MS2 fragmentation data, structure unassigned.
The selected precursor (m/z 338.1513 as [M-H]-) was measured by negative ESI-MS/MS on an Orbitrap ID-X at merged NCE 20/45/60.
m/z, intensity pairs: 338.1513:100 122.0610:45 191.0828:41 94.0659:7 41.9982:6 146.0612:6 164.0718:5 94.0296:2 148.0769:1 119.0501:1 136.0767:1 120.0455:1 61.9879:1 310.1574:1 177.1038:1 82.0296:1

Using [M-H]-, the arithmetic 338.1513 + 1.0073 gives 339.1586 Da for M.
There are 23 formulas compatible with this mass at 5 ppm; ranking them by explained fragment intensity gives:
C16H22FN3O4 -2.5 ppm, 99%
C19H21N3O3 +0.8 ppm, 98%
C13H22N7O2P +3.9 ppm, 98%
C14H22ClN7O +3.4 ppm, 94%
Equal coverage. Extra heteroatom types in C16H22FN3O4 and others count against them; C19H21N3O3 stands (+0.8 ppm, RDBE 11).
Product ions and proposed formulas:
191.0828 C10H11N2O2-, loss of C9H9NO
164.0718 C9H10NO2-, loss of C10H10N2O
146.0612 C9H8NO-, loss of C10H12N2O2
122.0610 C7H8NO-, loss of C12H12N2O2
94.0659 C6H8N-, loss of C13H12N2O3
41.9982 CNO-, loss of C18H20N2O2; cyanate
Here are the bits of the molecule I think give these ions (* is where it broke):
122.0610 *c1cc(CC)[nH]c(=O)c1
It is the C19H21N3O3 compound drawn as CCc1cc(C(=O)N2CCN(C(=O)c3ccccc3)CC2)cc(=O)[nH]1.
